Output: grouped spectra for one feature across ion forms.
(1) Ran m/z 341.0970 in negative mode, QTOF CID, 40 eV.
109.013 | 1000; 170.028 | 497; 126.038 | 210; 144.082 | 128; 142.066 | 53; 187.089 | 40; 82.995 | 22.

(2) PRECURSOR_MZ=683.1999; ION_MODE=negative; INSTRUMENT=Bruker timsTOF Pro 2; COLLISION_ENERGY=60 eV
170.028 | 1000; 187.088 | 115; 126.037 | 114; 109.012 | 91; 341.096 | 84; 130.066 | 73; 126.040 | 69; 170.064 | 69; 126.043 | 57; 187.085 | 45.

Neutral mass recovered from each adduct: 342.1043 from 341.0970 as [M-H]-, 342.1036 from 683.1999 as [2M-H]-.
{"formula": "C18H18N2O3S", "fragments": "from the [M-H]- precursor, 170.028 C7H8NO2S-; 144.082 C10H10N-; 142.066 C10H8N-; 126.038 C6H8NS-; 109.013 C6H5S-", "smiles": "N(C(=O)Cc1c[nH]c2c(C)cccc12)C(CC(=O)O)c1cccs1", "name": "3-[2-(7-methyl-1H-indol-3-yl)acetamido]-3-(thiophen-2-yl)propanoic acid"}
